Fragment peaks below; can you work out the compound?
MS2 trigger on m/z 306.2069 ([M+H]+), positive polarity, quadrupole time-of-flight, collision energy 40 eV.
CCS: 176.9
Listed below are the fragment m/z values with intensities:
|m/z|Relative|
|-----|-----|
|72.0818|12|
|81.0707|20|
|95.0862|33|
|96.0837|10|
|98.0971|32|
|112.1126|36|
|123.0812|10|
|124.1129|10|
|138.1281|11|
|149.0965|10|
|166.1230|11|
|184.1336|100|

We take [M+H]+, so the intact neutral weighs 306.2069 - 1.0073 = 305.1996 Da.
There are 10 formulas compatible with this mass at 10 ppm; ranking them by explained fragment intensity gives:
C18H27NO3 +1.7 ppm, 97%
C11H27N7OS -0.5 ppm, 93%
C12H28N5O2P +5.1 ppm, 93%
C11H24FN7O2 +6.8 ppm, 93%
C15H28FNO4 -2.0 ppm, 86%
Taking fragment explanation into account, C18H27NO3 ranks highest (+1.7 ppm; RDBE 6).
Observed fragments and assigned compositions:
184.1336 C10H18NO2+, loss of C8H10O
166.1230 C10H16NO+, loss of C8H12O2
138.1281 C9H16N+, loss of C9H12O3
123.0812 C8H11O+, loss of C10H17NO2
112.1126 C7H14N+, loss of C11H14O3
98.0971 C6H12N+, loss of C12H16O3
95.0862 C7H11+, loss of C11H17NO3
81.0707 C6H9+, loss of C12H19NO3
72.0818 C4H10N+, loss of C14H18O3
The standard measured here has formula C18H27NO3 and structure Cc1ccc(C)c(OCCN2CCCC(CC(=O)O)CC2)c1.
